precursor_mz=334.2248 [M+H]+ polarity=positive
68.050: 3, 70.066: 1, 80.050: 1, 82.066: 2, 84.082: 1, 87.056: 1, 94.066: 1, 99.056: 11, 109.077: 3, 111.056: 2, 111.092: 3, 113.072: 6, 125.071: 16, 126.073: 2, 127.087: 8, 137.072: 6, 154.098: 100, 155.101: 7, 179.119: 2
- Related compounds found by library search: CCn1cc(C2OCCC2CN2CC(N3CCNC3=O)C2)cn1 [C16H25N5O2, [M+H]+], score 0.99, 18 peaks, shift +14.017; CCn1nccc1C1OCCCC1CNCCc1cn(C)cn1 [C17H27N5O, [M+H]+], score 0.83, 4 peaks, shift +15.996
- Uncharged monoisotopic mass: 333.2165
- Formula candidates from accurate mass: C14H28FN5O3 (-0.3 ppm), C16H32ClN3O2 (-2.3 ppm), C17H27N5O2 (+3.1 ppm), C12H28ClN9 (+5.7 ppm), C14H31N5O2S (-7.0 ppm); 12 CHNOPSFCl formulas within 10 ppm
- Molecular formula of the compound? C17H27N5O2
- What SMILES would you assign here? CCn1cc(C2OCCCC2CN2CC(N3CCNC3=O)C2)cn1
- Which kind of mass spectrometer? Bruker timsTOF Pro 2
- Energy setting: 40 eV
- Collision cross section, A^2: 181.1
